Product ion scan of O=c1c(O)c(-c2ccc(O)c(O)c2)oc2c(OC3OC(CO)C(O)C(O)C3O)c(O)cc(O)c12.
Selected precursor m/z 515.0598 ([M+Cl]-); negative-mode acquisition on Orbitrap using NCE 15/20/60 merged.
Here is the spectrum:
strong (>30%): 166.998 317.030 [C15H9O8-] 479.084 [C21H19O13-]
medium (5-30%): 139.003 165.990 194.993 231.029 245.045 271.024 [C14H7O6-] 299.019 [C15H7O7-] 316.022 [C15H8O8-]
weak (<5%): 193.985 208.001 [C9H4O6-] 227.034 243.029 255.029 [C14H7O5-]
